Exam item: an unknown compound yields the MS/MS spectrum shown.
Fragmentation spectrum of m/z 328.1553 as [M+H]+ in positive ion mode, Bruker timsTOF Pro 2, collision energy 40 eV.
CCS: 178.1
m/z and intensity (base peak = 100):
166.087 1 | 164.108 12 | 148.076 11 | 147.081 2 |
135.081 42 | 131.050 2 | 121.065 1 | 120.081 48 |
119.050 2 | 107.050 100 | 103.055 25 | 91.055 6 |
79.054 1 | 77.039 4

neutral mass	327.1471
precursor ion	C19H22NO4+
fragments	164.108 C10H14NO+; 135.081 C9H11O+; 120.081 C8H10N+; 107.050 C7H7O+; 103.055 C8H7+
diagnostic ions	107.050 = hydroxybenzyl, 91.055 = benzyl/tropylium, 77.039 = phenyl
formula	C19H21NO4
rdbe	10
groups	carboxylic acid, amide, benzene ring
smiles	CCOc1ccc(CC(=O)NCC(C(=O)O)c2ccccc2)cc1
